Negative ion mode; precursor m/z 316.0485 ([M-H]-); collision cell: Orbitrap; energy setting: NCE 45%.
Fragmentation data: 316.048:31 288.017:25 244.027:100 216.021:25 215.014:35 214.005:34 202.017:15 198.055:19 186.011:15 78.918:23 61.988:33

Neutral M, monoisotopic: 317.0567
Formula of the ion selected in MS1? C15H11ClN3O3-
Assign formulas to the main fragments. 288.017 C13H7ClN3O3-; 244.027 C12H7ClN3O-
Fragment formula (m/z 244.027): C12H7ClN3O-
Loss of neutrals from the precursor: C2H4 (ethylene) to 288.017
Top-ranked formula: C15H12ClN3O3
Index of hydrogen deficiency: 11
What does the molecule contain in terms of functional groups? ester; benzene ring; pyrazole; pyrimidine; aryl chloride
Can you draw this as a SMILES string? CCOC(=O)c1cnc2cc(-c3ccccc3Cl)[nH]n2c1=O
